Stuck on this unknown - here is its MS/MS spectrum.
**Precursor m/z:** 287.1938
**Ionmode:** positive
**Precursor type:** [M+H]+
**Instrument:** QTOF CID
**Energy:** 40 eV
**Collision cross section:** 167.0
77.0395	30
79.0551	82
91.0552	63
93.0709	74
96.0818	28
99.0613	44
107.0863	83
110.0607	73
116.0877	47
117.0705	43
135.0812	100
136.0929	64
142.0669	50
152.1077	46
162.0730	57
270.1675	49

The [M+H]+ assignment implies a neutral mass of 287.1938 - 1.0073 = 286.1865 Da.
8 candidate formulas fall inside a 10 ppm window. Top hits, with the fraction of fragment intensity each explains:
C10H22N8O2 -0.2 ppm, 67%
C15H24F2N2O +3.0 ppm, 89%
C15H27FN2S -4.8 ppm, 48%
C18H23FN2 +7.0 ppm, 58%
m/z 116.0877: C6H11FN+ (C15H24F2N2O); unassigned (C10H22N8O2).
The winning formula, C15H24F2N2O, shows a +3.0 ppm deviation and RDBE 4.
Here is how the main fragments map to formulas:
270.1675 C15H22F2NO+, loss of ammonia (H3N)
162.0730 C7H10F2NO+, loss of C8H15N
152.1077 C9H14NO+, loss of C6H11F2N
142.0669 C7H9FNO+, loss of C8H16FN
136.0929 C6H12F2N+, loss of C9H13NO
135.0812 C9H11O+, loss of C6H14F2N2
116.0877 C6H11FN+, loss of C9H14FNO
110.0607 C6H8NO+, loss of C9H17F2N
99.0613 C6H8F+, loss of C9H17FN2O
Spectrum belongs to 1-(4,4-difluoroazepane-1-carbonyl)spiro[2.5]octan-6-amine (C15H24F2N2O); structure given as NC1CCC2(CC1)CC2C(=O)N1CCCC(F)(F)CC1.
